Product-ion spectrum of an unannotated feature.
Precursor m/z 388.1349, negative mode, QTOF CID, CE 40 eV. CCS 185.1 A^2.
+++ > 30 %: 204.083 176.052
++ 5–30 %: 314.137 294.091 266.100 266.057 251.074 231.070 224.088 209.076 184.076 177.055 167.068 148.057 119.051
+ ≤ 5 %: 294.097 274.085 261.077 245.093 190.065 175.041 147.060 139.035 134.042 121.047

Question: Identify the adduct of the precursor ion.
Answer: [M-H]-
Question: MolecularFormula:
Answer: C21H21F2NO4
Question: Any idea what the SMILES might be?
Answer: CN(Cc1ccc(OCC(=O)O)cc1)C(=O)C1(c2c(F)cccc2F)CCC1
